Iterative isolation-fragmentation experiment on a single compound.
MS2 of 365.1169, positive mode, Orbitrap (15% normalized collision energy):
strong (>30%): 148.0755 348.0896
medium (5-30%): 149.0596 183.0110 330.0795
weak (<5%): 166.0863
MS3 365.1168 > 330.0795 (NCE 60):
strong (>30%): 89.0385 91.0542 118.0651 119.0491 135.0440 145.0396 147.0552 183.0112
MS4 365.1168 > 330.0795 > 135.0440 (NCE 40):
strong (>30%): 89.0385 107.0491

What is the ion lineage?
C17H21N2O5S+ -(H5NO)-> C17H16NO4S+ -(C9H9NO2S)-> C8H7O2+
Precursor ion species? [M+NH4]+. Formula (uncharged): C17H17NO5S. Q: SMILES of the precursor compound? c1ccc(CCNS(=O)(=O)c2ccc3c(c2)CCO3)cc1C(=O)O.
